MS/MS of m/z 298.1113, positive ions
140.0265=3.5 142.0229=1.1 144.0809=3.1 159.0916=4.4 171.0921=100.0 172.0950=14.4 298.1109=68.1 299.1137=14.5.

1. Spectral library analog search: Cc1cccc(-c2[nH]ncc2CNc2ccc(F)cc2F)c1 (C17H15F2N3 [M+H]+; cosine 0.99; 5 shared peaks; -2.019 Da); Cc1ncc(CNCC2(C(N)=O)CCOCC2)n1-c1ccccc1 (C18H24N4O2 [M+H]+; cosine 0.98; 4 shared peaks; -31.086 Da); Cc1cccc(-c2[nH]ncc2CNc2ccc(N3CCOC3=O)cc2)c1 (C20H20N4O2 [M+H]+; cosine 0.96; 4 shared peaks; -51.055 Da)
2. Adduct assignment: [M+H]+
3. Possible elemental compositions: C17H16ClN3 (+2.5 ppm), C12H21F2NOS2 (+2.6 ppm), C15H12FN5O (+4.8 ppm), C11H18ClF2N3O2 (-5.2 ppm); 31 CHNOPSFCl formulas within 10 ppm
4. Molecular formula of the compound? C17H16ClN3
5. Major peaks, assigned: 171.0921 C11H11N2+, 159.0916 C10H11N2+, 140.0265 C7H7ClN+
6. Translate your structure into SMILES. Cc1cccc(-c2[nH]ncc2CNc2ccc(Cl)cc2)c1
7. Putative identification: 4-chloro-N-{[5-(3-methylphenyl)-1H-pyrazol-4-yl]methyl}aniline
8. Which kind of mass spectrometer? Bruker timsTOF Pro 2
9. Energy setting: 20 eV
10. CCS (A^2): 178.2
